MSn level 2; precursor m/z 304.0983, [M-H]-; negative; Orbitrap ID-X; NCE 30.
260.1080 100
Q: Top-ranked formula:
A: C19H15NO3
Q: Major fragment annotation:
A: 260.1080 C18H14NO-
Q: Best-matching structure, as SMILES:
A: O=C(O)c1c2c(nc3ccccc13)C(=Cc1ccco1)CCC2
